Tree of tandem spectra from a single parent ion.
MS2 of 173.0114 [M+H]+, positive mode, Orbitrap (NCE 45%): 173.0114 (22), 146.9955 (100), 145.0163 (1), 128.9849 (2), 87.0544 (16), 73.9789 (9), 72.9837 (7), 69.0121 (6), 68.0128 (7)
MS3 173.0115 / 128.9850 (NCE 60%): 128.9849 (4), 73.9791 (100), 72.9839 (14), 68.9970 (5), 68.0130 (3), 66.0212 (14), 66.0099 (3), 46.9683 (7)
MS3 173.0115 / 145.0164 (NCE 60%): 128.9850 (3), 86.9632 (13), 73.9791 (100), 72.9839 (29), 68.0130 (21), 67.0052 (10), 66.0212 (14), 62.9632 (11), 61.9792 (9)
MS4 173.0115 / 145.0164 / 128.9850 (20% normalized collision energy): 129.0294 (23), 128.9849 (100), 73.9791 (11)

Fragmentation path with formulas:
C6H6ClN2O2+, minus C2H4O gives C4H2ClN2O+
C6H6ClN2O2+, minus CO gives C5H6ClN2O+, minus CH4 gives C4H2ClN2O+
FORMULA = C6H5ClN2O2
CLASS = Organic oxygen compounds > Organooxygen compounds > Ethers
SMILES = Clc1cc2c(nn1)OCCO2
